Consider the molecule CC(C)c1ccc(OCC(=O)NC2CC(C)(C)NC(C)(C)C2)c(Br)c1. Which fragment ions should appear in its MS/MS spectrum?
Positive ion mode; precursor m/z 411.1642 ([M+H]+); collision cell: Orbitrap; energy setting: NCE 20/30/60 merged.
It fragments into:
strong (>30%): 58.0649 81.0697 84.0806 96.0806 123.1166 338.0755
medium (5-30%): 184.9601 411.1651
